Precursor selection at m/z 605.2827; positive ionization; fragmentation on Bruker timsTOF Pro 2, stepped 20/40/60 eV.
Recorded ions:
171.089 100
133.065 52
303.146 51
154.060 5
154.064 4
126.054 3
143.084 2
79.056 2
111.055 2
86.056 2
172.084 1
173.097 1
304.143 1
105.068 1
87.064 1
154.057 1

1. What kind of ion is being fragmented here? [2M+H]+
2. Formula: C15H18N4O3
3. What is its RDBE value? 9
4. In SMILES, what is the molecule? COCCn1cc(C(=O)NC2CCc3c(O)cccc32)nn1
